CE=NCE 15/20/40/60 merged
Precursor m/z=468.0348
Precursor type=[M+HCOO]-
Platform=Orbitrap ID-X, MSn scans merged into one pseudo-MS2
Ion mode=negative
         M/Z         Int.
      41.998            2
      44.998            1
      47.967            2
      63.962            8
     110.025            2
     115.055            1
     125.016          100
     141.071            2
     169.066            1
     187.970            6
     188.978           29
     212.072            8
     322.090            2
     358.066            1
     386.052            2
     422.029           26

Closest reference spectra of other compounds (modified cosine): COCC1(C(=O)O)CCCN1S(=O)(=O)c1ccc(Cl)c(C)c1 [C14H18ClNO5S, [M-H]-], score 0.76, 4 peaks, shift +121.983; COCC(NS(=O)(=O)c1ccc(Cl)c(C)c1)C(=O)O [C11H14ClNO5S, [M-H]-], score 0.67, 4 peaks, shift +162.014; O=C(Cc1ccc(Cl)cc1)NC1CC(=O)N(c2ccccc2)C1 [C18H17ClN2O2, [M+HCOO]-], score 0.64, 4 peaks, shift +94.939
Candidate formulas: C19H18ClNO4S2 (0.0 ppm), C14H11Cl2N9O3 (+1.0 ppm), C19H11FN5O2PS (+2.6 ppm), C14H13ClF3N5O3S (-3.3 ppm), C15H17ClF2N3O3PS (-4.5 ppm); 133 CHNOPSFCl formulas within 5 ppm
What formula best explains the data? C19H18ClNO4S2
Peak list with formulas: 422.029 C19H17ClNO4S2-; 188.978 C7H6ClO2S-; 125.016 C7H6Cl-
Neutral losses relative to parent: CH2O2 (formic acid from the adduct) to 422.029
Proposed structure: O=C(NCCc1cccs1)c1ccc(CS(=O)(=O)Cc2ccccc2Cl)o1
